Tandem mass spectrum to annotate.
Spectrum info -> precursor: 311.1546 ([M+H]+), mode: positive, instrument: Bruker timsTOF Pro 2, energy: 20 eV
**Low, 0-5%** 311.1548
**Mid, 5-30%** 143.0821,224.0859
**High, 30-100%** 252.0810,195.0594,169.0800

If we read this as [M+H]+, the neutral should be 311.1546 - 1.0073 = 310.1473 Da.
Candidates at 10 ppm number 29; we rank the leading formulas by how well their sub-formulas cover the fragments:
C14H22N4O2S +3.1 ppm, 100%
C11H20F2N4O4 +6.6 ppm, 100%
C16H23ClN2O2 +8.1 ppm, 100%
C15H23N2O3P +8.7 ppm, 100%
Explained-intensity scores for C14H22N4O2S and C11H20F2N4O4 are indistinguishable; the molecular formula is C14H22N4O2S (+3.1 ppm, RDBE 6).
Assigned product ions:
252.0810 C11H14N3O2S+, loss of C3H9N
224.0859 C10H14N3OS+, loss of C4H9NO
195.0594 C9H11N2OS+, loss of C5H12N2O
169.0800 C8H13N2S+, loss of C6H10N2O2
143.0821 C6H11N2O2+, loss of C8H12N2S
Verdict: N(CC(=O)N(C)CC)C(=O)N1CCC(c2nccs2)CC1 (formula C14H22N4O2S).
